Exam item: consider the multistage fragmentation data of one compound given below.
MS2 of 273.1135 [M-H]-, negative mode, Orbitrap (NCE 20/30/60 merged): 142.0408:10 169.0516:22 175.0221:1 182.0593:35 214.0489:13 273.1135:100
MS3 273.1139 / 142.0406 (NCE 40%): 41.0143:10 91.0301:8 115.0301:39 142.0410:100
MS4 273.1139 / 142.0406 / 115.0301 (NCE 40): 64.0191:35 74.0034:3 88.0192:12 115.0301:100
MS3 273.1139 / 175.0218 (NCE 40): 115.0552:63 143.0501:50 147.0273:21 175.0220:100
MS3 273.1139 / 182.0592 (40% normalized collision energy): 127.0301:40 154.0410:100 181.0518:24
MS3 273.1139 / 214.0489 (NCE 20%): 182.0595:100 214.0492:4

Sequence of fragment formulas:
C17H13N4-, minus C9H9N gives C8H4N3-, minus CHN gives C7H3N2-
C17H13N4-, minus C7H7 gives C10H6N4-
Formula: C17H14N4
Output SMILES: N#Cc1ccc2ncnc(NCCc3ccccc3)c2c1
Which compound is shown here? Senexin A
